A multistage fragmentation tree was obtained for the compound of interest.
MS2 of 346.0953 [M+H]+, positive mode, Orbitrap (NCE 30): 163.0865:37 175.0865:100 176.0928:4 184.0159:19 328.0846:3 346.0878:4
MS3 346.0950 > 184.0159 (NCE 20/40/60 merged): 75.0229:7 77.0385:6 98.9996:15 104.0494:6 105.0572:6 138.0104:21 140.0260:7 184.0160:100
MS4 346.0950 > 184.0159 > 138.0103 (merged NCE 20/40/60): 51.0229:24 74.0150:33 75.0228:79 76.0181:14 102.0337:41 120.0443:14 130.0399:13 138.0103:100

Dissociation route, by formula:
C17H17ClN3O3+ -(C9H10N2O)-> C8H7ClNO2+ -(CH2O2)-> C7H5ClN+
Formula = C17H16ClN3O3
Name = 2-chloro-5-{[(1,3-dimethyl-2-oxo-2,3-dihydro-1H-benzimidazol-5-yl)methyl]amino}benzoic acid
Smiles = Cn1c(=O)n(C)c2cc(CNc3ccc(Cl)c(C(=O)O)c3)ccc21
